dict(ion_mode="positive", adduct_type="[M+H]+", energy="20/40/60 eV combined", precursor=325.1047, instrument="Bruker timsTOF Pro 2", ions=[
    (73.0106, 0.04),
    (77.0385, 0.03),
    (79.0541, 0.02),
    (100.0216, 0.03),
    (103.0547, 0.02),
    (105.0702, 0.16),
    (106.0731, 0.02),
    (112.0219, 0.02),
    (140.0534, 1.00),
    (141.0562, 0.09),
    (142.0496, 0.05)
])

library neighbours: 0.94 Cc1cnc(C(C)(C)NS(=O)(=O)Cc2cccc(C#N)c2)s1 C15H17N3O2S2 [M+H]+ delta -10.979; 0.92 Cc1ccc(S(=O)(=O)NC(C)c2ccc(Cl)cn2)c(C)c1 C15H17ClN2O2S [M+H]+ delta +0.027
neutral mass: 324.0966
formula: C15H20N2O2S2
diagnostic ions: 77.0385 = phenyl
smiles: Cc1cccc(CS(=O)(=O)NC(C)(C)c2nc(C)cs2)c1
name: N-[2-(4-methyl-1,3-thiazol-2-yl)propan-2-yl]-1-(3-methylphenyl)methanesulfonamide
